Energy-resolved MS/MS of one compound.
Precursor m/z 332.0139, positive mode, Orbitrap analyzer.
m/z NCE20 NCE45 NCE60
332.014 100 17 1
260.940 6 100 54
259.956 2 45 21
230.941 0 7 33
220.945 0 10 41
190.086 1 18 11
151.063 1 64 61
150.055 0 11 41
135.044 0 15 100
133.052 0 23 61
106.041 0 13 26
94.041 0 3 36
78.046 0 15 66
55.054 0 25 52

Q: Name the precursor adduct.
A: [M+H]+
Q: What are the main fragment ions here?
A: 260.940 C8H6IO2+; 259.956 C8H7INO+; 220.945 C6H6IO+; 190.086 C11H12NO2+; 151.063 C8H9NO2+; 150.055 C8H8NO2+; 133.052 C8H7NO+; 106.041 C7H6O+
Q: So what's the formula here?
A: C12H14INO2
Q: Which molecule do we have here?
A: 2-(2-iodo-3-methoxyphenyl)-4,4-dimethyl-4,5-dihydro-1,3-oxazole
Q: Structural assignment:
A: COc1cccc(C2=NC(C)(C)CO2)c1I
